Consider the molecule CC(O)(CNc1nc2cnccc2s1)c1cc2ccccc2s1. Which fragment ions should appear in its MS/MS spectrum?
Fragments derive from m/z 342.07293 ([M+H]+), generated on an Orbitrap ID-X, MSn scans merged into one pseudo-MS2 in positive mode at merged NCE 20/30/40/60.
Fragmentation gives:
strong (>30%): 290.07465 324.06224 [C17H14N3S2+] 342.07262 [C17H16N3OS2+]
medium (5-30%): 147.02598 [C9H7S+] 275.05123 276.05915 281.02030 291.08260
